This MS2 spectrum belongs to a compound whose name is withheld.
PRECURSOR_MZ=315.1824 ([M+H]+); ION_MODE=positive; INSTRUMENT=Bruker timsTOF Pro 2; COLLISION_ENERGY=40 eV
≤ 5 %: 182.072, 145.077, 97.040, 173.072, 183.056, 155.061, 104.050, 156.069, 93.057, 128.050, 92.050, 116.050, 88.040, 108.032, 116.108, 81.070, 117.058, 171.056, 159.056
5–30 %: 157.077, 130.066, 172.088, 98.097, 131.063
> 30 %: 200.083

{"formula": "C17H22N4O2", "groups": "alcohol; urea; benzene ring; pyrazole", "smiles": "Cc1nn(-c2ccccc2)cc1NC(=O)N1CCCC(O)CC1"}
